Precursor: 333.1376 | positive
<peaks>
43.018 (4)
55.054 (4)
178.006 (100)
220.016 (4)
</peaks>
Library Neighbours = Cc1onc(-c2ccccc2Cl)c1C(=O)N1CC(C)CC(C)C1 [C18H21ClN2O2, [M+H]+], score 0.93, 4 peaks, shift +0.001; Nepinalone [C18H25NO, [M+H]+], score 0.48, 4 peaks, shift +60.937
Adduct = [M+H]+
Neutral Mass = 332.1292
Candidate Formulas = C16H17F5N2 (-2.6 ppm), C11H23F2N2O5P (-2.8 ppm), C18H21ClN2O2 (+3.5 ppm), C13H27ClFO4P (-4.9 ppm); 31 CHNOPSFCl formulas within 5 ppm
Formula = C18H21ClN2O2
Precursor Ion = C18H22ClN2O2+
Fragments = 220.016 C11H7ClNO2+; 178.006 C9H5ClNO+; 55.054 C4H7+
Groups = amide, benzene ring, piperidine, aryl chloride
Smiles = Cc1onc(-c2ccccc2Cl)c1C(=O)N1C(C)CCCC1C
Instrument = Orbitrap ID-X
Collision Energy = NCE 45
